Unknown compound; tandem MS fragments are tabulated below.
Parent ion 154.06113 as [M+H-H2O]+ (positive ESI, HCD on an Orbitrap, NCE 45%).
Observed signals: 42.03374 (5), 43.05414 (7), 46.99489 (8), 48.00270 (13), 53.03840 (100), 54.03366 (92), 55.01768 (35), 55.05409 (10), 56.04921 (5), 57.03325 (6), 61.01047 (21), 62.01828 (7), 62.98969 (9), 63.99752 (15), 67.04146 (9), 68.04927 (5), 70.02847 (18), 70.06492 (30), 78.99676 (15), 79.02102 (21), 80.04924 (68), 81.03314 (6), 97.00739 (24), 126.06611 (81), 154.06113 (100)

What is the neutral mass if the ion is [M+H-H2O]+? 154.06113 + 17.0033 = 171.0644 Da.
2 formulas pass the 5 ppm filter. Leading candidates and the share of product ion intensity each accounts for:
C6H9N3O3 +0.2 ppm, 78%
Result: C6H9N3O3 explains the most MS/MS signal at +0.2 ppm, RDBE 4.
With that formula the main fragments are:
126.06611 C5H8N3O+, loss of carbon monoxide (CO)
80.04924 C5H6N+, loss of CH2N2O2
70.06492 C4H8N+, loss of C2N2O2
70.02847 C3H4NO+, loss of C3H4N2O
67.04146 C4H5N+, loss of C2H3N2O2
55.01768 C3H3O+, loss of C3H5N3O
54.03366 C3H4N+, loss of C3H4N2O2
53.03840 C4H5+, loss of C2H3N3O2
43.05414 C3H7+, loss of C3HN3O2
Pieces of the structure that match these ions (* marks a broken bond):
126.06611 *C(N)CCC(=O)C=[N+]=[N-]
70.02847 *CC(N)C(*)=O
55.01768 *CCC(*)=O
54.03366 *CCC(*)N
So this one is (2S)-2-amino-6-diazo-5-oxohexanoic acid, C6H9N3O3, with SMILES OC(=O)C(N)CCC(=O)C=[N+]=[N-].
